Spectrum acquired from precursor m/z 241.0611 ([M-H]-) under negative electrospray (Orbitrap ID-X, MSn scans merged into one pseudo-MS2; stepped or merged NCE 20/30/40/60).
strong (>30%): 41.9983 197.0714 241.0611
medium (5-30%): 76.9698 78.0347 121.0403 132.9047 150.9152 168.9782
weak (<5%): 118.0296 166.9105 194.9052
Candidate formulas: C8H11ClN6O (+0.4 ppm), C10H14ClF3O (-0.6 ppm), C11H12F2N2S (-2.3 ppm), C13H10N2O3 (-3.2 ppm); 10 CHNOPSFCl formulas within 5 ppm. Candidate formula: C13H10N2O3. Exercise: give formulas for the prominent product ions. 197.0714 C12H9N2O-, 121.0403 C6H5N2O-, 118.0296 C7H4NO-, 78.0347 C5H4N-, 41.9983 CNO-. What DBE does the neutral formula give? 10. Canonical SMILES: O=C(O)c1cccc(NC(=O)c2cccnc2)c1.
